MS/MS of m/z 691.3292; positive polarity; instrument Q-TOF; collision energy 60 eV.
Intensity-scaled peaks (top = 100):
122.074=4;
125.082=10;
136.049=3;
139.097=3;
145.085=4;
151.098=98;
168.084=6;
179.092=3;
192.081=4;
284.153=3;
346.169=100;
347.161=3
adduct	[2M+H]+
neutral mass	345.1623
precursor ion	C34H47N10O2S2+
fragments	346.169 C17H24N5OS+; 168.084 C9H14NS+; 151.098 C7H11N4+; 136.049 C6H6N3O+; 125.082 C5H9N4+
formula	C17H23N5OS
rdbe	9
groups	amide, tertiary amine, thioether, benzene ring
smiles	N(C(=O)C1Cn2c(C)nnc2CN1C)c1ccccc1CCSC
